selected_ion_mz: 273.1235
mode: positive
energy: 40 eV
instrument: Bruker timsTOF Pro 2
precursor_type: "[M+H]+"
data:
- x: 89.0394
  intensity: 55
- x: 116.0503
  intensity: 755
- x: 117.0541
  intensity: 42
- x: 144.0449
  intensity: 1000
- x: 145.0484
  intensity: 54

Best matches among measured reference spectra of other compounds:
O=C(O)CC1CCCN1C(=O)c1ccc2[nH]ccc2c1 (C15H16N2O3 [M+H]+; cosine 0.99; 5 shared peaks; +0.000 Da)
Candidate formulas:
C15H16N2O3 (+0.5 ppm), C7H18ClFN6O2 (-0.6 ppm), C8H13FN8O2 (+6.2 ppm); 28 CHNOPSFCl formulas within 10 ppm
So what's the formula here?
C15H16N2O3
Product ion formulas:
144.0449 C9H6NO+; 116.0503 C8H6N+
Rings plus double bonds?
9
Enter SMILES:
c1c[nH]c2c(C(=O)N3CCCC3CC(=O)O)cccc12
Common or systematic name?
2-[1-(1H-indole-7-carbonyl)pyrrolidin-2-yl]acetic acid
